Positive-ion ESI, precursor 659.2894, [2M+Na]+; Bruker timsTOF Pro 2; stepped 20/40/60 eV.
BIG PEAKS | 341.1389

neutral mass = 318.1492
formula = C16H19FN4O2
